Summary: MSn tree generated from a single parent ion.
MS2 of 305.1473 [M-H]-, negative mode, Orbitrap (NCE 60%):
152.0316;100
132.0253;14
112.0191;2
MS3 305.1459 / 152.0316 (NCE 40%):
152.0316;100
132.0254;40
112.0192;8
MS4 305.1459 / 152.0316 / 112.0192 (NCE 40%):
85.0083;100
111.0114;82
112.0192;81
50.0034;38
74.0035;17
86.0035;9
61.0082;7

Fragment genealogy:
C17H19F2N2O-, minus C9H15NO gives C8H4F2N-, minus F2H2 gives C8H2N-
1. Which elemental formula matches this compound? C17H20F2N2O
2. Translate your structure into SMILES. CC1(C)CCC(NC(=O)c2cc3c(F)cc(F)cc3[nH]2)CC1
